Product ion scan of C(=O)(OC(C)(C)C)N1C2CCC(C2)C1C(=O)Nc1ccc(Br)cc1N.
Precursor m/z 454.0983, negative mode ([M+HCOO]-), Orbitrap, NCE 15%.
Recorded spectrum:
1) 290.0301 = 6 C13H13BrN3-
2) 316.0094 = 4 C14H11BrN3O-
3) 334.0198 = 100 C14H13BrN3O2-
4) 408.0931 = 53 C18H23BrN3O3-
